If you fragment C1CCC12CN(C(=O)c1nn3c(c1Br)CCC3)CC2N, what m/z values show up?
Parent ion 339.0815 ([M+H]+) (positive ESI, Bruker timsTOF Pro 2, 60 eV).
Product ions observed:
77.0398 9
78.0109 3
78.0476 17
81.0712 2
105.0344 10
105.0458 4
130.9133 3
156.9291 14
212.9662 100
Ion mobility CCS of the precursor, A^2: 169.7
